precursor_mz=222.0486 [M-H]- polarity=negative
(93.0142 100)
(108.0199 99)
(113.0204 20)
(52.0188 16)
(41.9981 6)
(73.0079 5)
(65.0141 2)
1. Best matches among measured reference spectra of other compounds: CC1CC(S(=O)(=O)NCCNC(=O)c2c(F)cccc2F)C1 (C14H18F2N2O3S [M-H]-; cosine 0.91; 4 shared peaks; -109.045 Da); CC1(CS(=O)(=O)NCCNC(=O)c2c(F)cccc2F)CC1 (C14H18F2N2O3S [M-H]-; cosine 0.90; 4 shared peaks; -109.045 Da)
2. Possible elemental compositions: C10H7F2N3O (+0.7 ppm), C5H13N5OS2 (-1.2 ppm), C12H11ClFN (-2.4 ppm), C7H8F3N3O2 (-4.4 ppm)
3. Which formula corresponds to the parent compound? C10H7F2N3O
4. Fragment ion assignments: 113.0204 C6H3F2-, 108.0199 C4H2N3O-, 93.0142 C6H2F-
5. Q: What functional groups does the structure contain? amide, benzene ring, pyrazole, aryl fluoride
6. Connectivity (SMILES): c1ccc(F)c(C(=O)Nc2ccn[nH]2)c1F
7. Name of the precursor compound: CRAC intermediate 1
8. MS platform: Orbitrap ID-X
9. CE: NCE 60%
